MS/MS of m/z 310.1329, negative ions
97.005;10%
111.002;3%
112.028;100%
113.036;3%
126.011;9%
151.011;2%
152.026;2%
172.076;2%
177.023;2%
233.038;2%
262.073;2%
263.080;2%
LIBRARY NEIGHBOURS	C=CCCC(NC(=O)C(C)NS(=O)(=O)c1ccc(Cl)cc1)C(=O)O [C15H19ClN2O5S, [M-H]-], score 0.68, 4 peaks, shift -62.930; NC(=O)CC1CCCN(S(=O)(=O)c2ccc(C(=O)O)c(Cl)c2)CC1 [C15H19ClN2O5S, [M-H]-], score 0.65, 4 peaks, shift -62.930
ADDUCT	[M-H]-
FORMULA	C15H22ClN3O2
SMILES	N(C(=O)c1cc(Cl)ccc1NCC)C(C(=O)NC)C(C)C
INSTRUMENT	Bruker timsTOF Pro 2
COLLISION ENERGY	60 eV
CCS	184.9
